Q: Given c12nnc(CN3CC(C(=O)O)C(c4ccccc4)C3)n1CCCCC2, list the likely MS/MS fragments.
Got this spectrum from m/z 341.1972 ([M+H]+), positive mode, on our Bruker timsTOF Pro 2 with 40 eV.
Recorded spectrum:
Large [30-100%] | 204.1026
Medium [5-30%] | 158.0970 157.0657 131.0861 129.0703 91.0544
Small [0-5%] | 186.0916 150.1034 138.1029 132.0836
Collision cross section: 184.7
